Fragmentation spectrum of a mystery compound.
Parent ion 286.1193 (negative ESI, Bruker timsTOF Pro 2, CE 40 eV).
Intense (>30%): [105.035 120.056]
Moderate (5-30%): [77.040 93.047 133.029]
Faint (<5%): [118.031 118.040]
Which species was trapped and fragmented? [M-H]-. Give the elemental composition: C15H17N3O3. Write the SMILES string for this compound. COC(C(=O)N1CCc2[nH]ncc2C1)c1ccc(O)cc1.
